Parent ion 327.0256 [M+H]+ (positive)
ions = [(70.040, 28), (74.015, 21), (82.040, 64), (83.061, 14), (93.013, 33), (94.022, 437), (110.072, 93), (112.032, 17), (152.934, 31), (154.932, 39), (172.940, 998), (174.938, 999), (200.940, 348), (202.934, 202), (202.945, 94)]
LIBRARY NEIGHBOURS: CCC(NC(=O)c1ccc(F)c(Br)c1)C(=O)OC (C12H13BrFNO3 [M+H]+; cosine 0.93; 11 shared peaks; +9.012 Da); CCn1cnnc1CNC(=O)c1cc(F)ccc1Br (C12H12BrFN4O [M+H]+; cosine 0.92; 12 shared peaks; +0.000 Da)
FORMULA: C12H12BrFN4O
GROUPS: amide; benzene ring; aryl fluoride; aryl bromide
SMILES: CCn1cnnc1CNC(=O)c1cc(F)cc(Br)c1
INSTRUMENT: Bruker timsTOF Pro 2
COLLISION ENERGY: 60 eV
CCS: 168.8
